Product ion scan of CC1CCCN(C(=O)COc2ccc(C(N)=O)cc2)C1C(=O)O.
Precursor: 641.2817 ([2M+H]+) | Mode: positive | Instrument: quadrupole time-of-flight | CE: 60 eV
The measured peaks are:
[275.1394, 100], [247.1445, 43]
[98.0971, 27], [304.1184, 25]
[121.0293, 23], [150.0554, 18]
[156.1024, 16], [110.0969, 11]
[184.0972, 10], [128.1079, 5]
[258.1134, 5], [222.1143, 5]
[96.0803, 4], [107.0494, 3]
[126.0911, 3], [111.1052, 2]
